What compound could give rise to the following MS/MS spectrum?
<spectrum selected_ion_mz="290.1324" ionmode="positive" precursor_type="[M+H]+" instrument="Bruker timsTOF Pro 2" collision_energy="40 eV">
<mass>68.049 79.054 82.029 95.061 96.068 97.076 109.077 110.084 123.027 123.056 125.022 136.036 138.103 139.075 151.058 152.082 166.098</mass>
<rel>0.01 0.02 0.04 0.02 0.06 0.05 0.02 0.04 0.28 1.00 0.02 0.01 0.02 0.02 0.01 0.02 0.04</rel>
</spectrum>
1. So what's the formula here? C15H19N3OS
2. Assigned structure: Cc1ccc(SCCNC(=O)c2cnn(C)c2C)cc1
